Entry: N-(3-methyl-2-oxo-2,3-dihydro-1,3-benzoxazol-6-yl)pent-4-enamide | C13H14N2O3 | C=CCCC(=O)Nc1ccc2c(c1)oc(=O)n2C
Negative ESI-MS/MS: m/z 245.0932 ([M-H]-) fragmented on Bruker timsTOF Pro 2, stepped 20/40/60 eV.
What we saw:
5-30%: 119.0254 [C6H3N2O-] / 163.0515 [C8H7N2O2-] / 186.0569. >30%: 148.0280 [C7H4N2O2-] / 161.0357 [C8H5N2O2-] / 175.0156 [C8H3N2O3-] / 189.0308 [C9H5N2O3-] / 245.0931 [C13H13N2O3-].
CCS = 159.1
